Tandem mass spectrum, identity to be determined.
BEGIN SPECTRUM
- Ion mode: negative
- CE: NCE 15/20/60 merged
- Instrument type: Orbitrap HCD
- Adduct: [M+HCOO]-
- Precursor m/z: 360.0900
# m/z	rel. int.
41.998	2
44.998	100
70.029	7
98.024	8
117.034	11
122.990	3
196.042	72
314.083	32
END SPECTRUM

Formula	C17H17NO3S
Groups	amide; alcohol; benzene ring; furan; thiophene
Smiles	CC(O)(CNC(=O)Cc1ccsc1)c1cc2ccccc2o1
